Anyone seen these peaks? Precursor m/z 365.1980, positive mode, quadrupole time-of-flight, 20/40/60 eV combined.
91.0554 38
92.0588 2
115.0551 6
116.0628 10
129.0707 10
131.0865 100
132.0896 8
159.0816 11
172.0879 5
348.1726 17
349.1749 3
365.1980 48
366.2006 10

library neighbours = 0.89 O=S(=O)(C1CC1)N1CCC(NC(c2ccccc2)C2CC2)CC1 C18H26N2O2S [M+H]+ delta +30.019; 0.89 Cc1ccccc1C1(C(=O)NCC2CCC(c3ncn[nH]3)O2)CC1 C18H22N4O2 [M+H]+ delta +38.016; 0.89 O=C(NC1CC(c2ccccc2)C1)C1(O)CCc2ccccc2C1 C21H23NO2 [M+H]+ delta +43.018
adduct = [M+H]+
candidate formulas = C10H27ClF2N8O2 (-1.7 ppm), C21H24N4O2 (+2.2 ppm), C13H28N6O4S (+4.0 ppm), C18H28N4O2S (-7.1 ppm), C18H25F5N2 (-8.4 ppm); 49 CHNOPSFCl formulas within 10 ppm
formula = C21H24N4O2
smiles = Cc1ccccc1C1(C(=O)N2CCN(c3ncccc3C(N)=O)CC2)CC1
